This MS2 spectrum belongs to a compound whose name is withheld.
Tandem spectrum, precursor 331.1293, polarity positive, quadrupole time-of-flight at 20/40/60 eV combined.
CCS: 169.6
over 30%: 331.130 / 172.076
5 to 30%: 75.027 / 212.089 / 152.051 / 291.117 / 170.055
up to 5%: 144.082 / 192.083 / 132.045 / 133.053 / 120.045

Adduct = [M+H]+
Formula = C15H20F2N2O2S
Smiles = CSC(C)C(=O)NC1CCN(c2ccccc2OC(F)F)C1
